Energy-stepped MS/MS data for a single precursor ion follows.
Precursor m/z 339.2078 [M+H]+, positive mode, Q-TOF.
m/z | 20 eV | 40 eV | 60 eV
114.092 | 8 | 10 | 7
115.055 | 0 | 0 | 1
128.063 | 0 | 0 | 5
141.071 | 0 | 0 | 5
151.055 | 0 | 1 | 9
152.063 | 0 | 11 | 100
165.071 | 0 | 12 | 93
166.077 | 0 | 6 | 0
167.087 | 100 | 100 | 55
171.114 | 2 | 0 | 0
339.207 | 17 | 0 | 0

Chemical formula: C21H26N2O2
Q: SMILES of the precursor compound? CC1CC(O)CN1CC(=O)N(C)C(c1ccccc1)c1ccccc1
